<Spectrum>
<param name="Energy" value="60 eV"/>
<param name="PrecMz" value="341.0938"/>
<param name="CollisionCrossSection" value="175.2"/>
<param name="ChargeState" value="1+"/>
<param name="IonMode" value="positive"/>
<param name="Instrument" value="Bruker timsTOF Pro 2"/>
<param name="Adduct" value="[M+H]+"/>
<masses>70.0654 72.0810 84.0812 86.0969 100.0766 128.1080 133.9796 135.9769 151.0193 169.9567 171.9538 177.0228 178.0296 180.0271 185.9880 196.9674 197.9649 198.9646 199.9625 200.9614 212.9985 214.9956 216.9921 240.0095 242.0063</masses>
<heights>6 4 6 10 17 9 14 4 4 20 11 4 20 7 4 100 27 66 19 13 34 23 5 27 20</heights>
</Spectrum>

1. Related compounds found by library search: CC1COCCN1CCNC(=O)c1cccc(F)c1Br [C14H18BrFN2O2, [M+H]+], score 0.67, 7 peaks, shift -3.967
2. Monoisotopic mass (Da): 340.0858
3. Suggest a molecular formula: C15H18Cl2N4O
4. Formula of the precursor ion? C15H19Cl2N4O+
5. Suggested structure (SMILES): Clc1cc2ncc(NCCN3CCCOCC3)nc2cc1Cl
6. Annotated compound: 6,7-dichloro-N-[2-(1,4-oxazepan-4-yl)ethyl]quinoxalin-2-amine
